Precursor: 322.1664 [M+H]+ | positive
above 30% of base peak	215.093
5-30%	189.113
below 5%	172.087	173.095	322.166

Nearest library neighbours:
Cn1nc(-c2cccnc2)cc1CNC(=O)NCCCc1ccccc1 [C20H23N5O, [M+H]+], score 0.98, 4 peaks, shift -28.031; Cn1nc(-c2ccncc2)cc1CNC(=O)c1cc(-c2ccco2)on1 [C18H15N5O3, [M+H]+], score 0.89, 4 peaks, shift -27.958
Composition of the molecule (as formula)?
C18H19N5O
Annotated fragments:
215.093 C11H11N4O+, 189.113 C10H13N4+
Annotated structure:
Cc1ccccc1NC(=O)NCc1cc(-c2ccncc2)nn1C
MS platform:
Orbitrap ID-X
Energy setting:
45% (normalized)
